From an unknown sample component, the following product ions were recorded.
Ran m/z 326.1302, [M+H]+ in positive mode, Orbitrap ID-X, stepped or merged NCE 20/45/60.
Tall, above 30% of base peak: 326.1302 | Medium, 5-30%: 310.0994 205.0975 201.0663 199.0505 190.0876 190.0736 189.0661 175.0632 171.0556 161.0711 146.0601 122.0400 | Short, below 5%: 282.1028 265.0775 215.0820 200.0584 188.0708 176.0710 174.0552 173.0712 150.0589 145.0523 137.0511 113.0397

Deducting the [M+H]+ adduct from the precursor gives 326.1302 - 1.0073 = 325.1229 Da.
Mass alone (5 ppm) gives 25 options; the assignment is C18H16FN3O2, error +0.8 ppm, RDBE 12.
Main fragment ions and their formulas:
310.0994 C17H13FN3O2+, loss of CH4
265.0775 C16H10FN2O+, loss of C2H7NO
201.0663 C11H9N2O2+, loss of C7H8FN
200.0584 C11H8N2O2+, loss of C7H9FN
199.0505 C11H7N2O2+, loss of C7H10FN
173.0712 C10H9N2O+, loss of C8H8FNO
171.0556 C10H7N2O+, loss of C8H10FNO
What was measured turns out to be COc1cc2c(cc1OC)-c1[nH]nc(Nc3cccc(F)c3)c1C2, i.e. C18H16FN3O2.
